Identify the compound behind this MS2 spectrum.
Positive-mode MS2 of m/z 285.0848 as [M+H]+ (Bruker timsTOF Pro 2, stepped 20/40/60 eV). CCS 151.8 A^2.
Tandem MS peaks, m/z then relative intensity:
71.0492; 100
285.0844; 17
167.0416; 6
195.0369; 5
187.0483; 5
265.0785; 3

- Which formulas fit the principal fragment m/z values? 265.0785 C13H11F2N2O2+, 195.0369 C9H5F2N2O+, 187.0483 C8H6F3N2+, 167.0416 C8H5F2N2+, 71.0492 C4H7O+
- Molecular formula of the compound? C13H11F3N2O2
- Present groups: benzene ring, trifluoromethyl
- Structure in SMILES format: c1ccc(-c2noc(C3CCCO3)n2)c(C(F)(F)F)c1
- Which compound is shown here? 5-(oxolan-2-yl)-3-[2-(trifluoromethyl)phenyl]-1,2,4-oxadiazole
